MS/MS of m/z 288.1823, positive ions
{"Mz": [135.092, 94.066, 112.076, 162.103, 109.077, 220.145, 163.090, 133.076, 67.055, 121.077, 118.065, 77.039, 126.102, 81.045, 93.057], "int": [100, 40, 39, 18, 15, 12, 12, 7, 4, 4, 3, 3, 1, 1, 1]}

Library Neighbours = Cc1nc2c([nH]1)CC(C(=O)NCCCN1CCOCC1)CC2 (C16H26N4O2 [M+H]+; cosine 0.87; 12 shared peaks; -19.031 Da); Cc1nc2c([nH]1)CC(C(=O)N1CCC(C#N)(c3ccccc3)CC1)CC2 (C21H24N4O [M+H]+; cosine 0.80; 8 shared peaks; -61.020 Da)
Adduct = [M+H]+
Formula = C15H21N5O
Fragments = 135.092 C8H11N2+, 112.076 C6H10NO+, 94.066 C6H8N+
Groups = amide; imidazole; pyrazole
Smiles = Cc1nc2c([nH]1)CCC(C(=O)NC(C)Cn1cccn1)C2
Instrument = Bruker timsTOF Pro 2
Collision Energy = 40 eV
Ccs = 166.0
